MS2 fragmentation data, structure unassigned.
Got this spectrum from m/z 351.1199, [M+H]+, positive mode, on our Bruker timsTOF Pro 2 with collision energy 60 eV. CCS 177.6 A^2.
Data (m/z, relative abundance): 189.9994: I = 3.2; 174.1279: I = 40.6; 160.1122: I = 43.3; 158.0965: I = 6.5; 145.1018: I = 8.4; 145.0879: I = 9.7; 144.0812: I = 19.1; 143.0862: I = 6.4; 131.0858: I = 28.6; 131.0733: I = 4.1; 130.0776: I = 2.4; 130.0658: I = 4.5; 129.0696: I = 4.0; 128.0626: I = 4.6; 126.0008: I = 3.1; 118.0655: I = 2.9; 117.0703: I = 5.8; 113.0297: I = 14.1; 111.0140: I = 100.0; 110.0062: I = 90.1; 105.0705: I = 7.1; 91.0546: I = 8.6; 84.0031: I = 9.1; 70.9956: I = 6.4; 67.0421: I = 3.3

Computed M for [M+H]+: 351.1199 - 1.0073 = 350.1126
Candidate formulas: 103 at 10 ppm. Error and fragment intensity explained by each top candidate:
C15H16F2N6S +0.3 ppm, 99%
C17H22N2O2S2 +1.0 ppm, 100%
C12H17F3N6OS -3.0 ppm, 100%
C12H23ClN6S2 +3.5 ppm, 90%
Tie-break: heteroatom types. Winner C17H22N2O2S2 (+1.0 ppm, RDBE 8); runner-up C12H17F3N6OS needs more element kinds.
The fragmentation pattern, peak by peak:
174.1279 C12H16N+, loss of C5H7NO2S2
160.1122 C11H14N+, loss of C6H9NO2S2
145.0879 C10H11N+, loss of C7H12NO2S2
144.0812 C10H10N+, loss of C7H13NO2S2
131.0858 C10H11+, loss of C7H12N2O2S2
113.0297 C5H7NS+, loss of C12H16NO2S
111.0140 C5H5NS+, loss of C12H18NO2S
110.0062 C5H4NS+, loss of C12H19NO2S
91.0546 C7H7+, loss of C10H16N2O2S2; benzyl/tropylium
Interpreted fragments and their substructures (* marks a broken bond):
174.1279 *CN1Cc2ccccc2C(C)(C)C1
160.1122 *N1Cc2ccccc2C(C)(C)C1
113.0297 *Cc1csc(C*)n1
111.0140 *Cc1csc(C*)n1
All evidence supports C17H22N2O2S2 with the connectivity CC1(C)CN(Cc2csc(CS(C)(=O)=O)n2)Cc2ccccc21.
